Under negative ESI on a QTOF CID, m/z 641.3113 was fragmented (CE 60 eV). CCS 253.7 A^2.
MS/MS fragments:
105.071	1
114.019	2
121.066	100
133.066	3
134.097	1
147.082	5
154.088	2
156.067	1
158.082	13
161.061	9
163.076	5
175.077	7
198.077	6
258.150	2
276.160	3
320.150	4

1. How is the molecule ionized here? [2M-H]-
2. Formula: C17H23NO5
3. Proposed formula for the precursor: C34H45N2O10-
4. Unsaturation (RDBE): 7
5. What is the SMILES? Cc1ccc(OCC(=O)N(CC(=O)O)C2CCOCC2)c(C)c1
